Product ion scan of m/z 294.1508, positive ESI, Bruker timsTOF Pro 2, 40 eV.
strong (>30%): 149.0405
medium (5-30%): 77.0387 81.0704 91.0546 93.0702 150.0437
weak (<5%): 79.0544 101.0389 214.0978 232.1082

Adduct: [M+H]+
Formula: C16H20FNO3
Smiles: OCCC1(NCc2cc3cc(F)ccc3o2)CCOCC1
Name: 2-(4-{[(5-fluoro-1-benzofuran-2-yl)methyl]amino}oxan-4-yl)ethan-1-ol
